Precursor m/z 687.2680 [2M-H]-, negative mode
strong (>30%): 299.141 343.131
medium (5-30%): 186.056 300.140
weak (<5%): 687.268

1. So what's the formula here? C18H20N2O5
2. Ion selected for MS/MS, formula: C36H39N4O10-
3. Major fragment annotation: 343.131 C18H19N2O5-, 299.141 C17H19N2O3-, 186.056 C11H8NO2-
4. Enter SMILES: CCC(C)(C)NC(=O)c1ccc(NC(=O)c2ccc(C(=O)O)o2)cc1
5. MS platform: Bruker timsTOF Pro 2
6. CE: stepped 20/40/60 eV
7. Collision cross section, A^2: 276.4
